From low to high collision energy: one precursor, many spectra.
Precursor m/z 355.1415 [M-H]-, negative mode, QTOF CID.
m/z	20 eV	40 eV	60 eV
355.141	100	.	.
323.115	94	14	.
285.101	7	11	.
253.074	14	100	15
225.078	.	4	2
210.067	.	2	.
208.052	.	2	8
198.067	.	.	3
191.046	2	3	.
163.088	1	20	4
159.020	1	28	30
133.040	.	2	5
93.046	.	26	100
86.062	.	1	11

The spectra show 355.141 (C18H19N4O4-) as the strongest signal at low energy, with 93.046 (C5H5N2-) taking its place at high energy.
Q: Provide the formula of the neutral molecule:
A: C18H20N4O4
Q: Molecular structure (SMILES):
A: COC(=O)Nc1cccc(NC(=O)c2ccnc(NC(=O)C(C)C)c2)c1
